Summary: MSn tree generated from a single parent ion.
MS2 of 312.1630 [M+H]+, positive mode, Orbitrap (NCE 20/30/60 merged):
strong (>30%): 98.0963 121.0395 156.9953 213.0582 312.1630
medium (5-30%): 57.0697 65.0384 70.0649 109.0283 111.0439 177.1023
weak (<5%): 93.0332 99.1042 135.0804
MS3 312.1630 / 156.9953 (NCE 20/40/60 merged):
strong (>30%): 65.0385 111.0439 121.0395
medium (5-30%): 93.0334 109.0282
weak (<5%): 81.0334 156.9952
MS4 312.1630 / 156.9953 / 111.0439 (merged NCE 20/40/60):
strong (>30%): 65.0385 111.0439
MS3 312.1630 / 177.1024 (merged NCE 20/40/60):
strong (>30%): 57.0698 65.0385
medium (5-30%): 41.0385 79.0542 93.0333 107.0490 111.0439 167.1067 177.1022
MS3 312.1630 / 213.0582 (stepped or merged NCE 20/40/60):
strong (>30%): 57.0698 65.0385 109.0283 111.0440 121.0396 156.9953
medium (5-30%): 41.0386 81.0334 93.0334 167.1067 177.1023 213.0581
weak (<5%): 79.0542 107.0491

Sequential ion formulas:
C16H26NO3S+, minus C10H21N gives C6H5O3S+
C16H26NO3S+, minus C6H13N gives C10H13O3S+
Q: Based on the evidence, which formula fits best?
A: C16H25NO3S
Q: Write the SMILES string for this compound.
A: CCCCOc1ccc(S(=O)(=O)N2CCCCCC2)cc1
